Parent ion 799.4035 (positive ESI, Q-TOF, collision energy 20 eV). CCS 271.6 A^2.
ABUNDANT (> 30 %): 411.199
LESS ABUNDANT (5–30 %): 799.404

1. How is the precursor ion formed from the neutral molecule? [2M+Na]+
2. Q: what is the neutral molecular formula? C18H27F3N4O2
